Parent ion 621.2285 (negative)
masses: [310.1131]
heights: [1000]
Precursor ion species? [2M-H]-. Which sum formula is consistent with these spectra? C15H21NO4S. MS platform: Bruker timsTOF Pro 2. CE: 20 eV. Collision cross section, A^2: 245.9.
